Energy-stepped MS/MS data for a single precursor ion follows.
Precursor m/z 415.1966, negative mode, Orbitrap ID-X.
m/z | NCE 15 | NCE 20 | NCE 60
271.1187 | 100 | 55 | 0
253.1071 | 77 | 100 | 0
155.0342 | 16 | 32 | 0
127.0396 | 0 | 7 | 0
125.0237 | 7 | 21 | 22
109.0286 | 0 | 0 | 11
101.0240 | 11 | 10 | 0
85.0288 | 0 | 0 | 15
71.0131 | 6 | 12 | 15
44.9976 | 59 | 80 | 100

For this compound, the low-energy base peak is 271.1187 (C13H19O6-) and the high-energy base peak is 44.9976 (CHO2-).
{"adduct": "[M+HCOO]-", "fragments": "271.1187 C13H19O6-, 253.1071 C13H17O5-, 155.0342 C7H7O4-, 101.0240 C4H5O3-, 44.9976 CHO2-", "formula": "C19H30O7", "smiles": "C1CCCCC12OC1C(O)C(O)OC(C3COC4(CCCCC4)O3)C1O2"}
